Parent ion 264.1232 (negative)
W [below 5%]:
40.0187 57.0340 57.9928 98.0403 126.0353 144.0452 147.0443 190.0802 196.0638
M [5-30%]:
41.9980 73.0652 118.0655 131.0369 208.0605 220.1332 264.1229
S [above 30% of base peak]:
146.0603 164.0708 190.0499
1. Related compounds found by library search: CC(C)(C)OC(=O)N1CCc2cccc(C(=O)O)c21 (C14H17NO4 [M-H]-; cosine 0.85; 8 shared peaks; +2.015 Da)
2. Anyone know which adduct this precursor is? [M-H]-
3. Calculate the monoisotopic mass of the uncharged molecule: 265.1314
4. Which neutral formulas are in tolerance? C9H20ClN5O2 (-0.3 ppm), C8H20N5O3P (+0.4 ppm), C15H20FNS (+1.6 ppm), C14H19NO4 (-3.5 ppm); 6 CHNOPSFCl formulas within 5 ppm
5. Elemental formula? C14H19NO4
6. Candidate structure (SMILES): C(C)(C)(C)OC(=O)NC(C)c1cccc(C(=O)O)c1
7. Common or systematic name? (S)-3-(1-TERT-BUTOXYCARBONYLAMINO-ETHYL)-BENZOIC ACID
8. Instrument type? Orbitrap ID-X
9. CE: NCE 30
